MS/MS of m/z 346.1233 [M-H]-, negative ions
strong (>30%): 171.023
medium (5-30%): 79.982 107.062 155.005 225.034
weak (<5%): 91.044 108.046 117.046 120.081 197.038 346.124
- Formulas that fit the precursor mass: C17H21N3O3S (+0.6 ppm), C22H18FNO2 (-4.6 ppm), C9H20ClF2N7O3 (+6.2 ppm), C14H23Cl2N5O (+7.5 ppm), C13H22F4NO3P (+9.3 ppm); 69 CHNOPSFCl formulas within 10 ppm
- Chemical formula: C17H21N3O3S
- Write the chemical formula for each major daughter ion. 225.034 C9H9N2O3S-; 171.023 C6H7N2O2S-; 155.005 C6H5NO2S-; 79.982 H2NO2S-
- Title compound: 2-[(2,5-dimethylphenyl)amino]-N-(3-sulfamoylphenyl)propanamide
- Which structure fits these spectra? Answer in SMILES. Cc1ccc(C)c(NC(C)C(=O)Nc2cccc(S(N)(=O)=O)c2)c1
- MS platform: Bruker timsTOF Pro 2
- Energy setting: 40 eV
- CCS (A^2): 191.6
